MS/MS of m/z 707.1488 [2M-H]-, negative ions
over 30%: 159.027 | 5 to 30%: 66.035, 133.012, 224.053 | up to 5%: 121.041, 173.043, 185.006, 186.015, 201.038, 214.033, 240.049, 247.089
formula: C17H14N4O3S
fragments: 159.027 C10H7S-, 66.035 C4H4N-
smiles: O=C(O)c1cn(C2CN(C(=O)c3sccc3-c3ccccc3)C2)nn1
instrument: Bruker timsTOF Pro 2
collision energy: 60 eV
ccs: 253.5
